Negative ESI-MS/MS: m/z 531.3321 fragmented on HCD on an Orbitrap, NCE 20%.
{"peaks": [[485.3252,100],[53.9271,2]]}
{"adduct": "[M+HCOO]-", "formula": "C30H46O5", "class": "Lipids and lipid-like molecules > Prenol lipids > Triterpenoids", "np_class": "Terpenoids; Triterpenoids; Oleanane triterpenoids", "groups": "carboxylic acid, ketone, alcohol", "smiles": "CC1(C)CCC2(C(=O)O)CCC3(C)C(=CCC4C5(C)C(=O)CC(O)C(C)(CO)C5CCC43C)C2C1", "name": "1-oxo-3beta,23-dihydroxyolean-12-en-28-oic acid", "reported_from": "Juglans regia"}
